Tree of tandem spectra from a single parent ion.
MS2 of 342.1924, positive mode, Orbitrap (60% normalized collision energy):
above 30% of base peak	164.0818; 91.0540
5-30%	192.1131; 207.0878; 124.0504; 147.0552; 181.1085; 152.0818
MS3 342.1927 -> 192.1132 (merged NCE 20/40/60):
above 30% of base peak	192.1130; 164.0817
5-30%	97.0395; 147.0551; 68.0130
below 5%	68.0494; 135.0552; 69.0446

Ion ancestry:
C18H24N5O2+ -(C8H10N2O)-> C10H14N3O+
Which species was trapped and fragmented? [M+H]+. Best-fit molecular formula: C18H23N5O2. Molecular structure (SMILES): CCOc1nccnc1N1CCC(NC(=O)NCc2ccccc2)C1. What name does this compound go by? 1-BENZYL-3-[1-(3-ETHOXYPYRAZIN-2-YL)PYRROLIDIN-3-YL]UREA.
